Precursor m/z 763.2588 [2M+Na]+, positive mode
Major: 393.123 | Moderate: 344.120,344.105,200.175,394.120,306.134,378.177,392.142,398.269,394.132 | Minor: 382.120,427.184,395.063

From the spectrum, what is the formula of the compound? C20H19FN2O4. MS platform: Bruker timsTOF Pro 2. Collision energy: 40 eV. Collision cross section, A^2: 264.5.
